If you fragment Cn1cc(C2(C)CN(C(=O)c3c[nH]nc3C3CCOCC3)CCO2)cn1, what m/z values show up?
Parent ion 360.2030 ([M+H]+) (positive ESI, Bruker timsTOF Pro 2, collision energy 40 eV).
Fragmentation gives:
#|Peak m/z|Relative|Ion
1|182.129|0.63|C9H16N3O+
2|179.082|0.30|C9H11N2O2+
3|161.071|0.25|C9H9N2O+
4|151.087|0.17|C8H11N2O+
5|149.071|0.06|C8H9N2O+
6|141.103|0.04|C7H13N2O+
7|139.087|0.09|C7H11N2O+
8|137.095|0.06|
9|137.071|0.05|C7H9N2O+
10|135.056|0.08|C7H7N2O+
11|133.077|1.00|C8H9N2+
12|123.092|0.07|C7H11N2+
13|121.077|0.08|C7H9N2+
14|119.061|0.04|C7H7N2+
15|118.054|0.04|C7H6N2+
16|109.077|0.04|C6H9N2+
17|109.040|0.07|C5H5N2O+
18|107.062|0.05|C6H7N2+
19|106.066|0.15|C7H8N+
20|100.077|0.04|C5H10NO+
Collision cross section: 178.2
